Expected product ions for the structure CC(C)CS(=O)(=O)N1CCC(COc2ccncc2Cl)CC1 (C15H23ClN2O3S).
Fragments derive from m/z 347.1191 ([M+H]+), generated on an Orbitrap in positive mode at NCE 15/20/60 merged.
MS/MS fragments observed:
m/z (Th)	height
57.0696	18
98.0961	53
130.0052	3
162.0583	17
218.1211	100
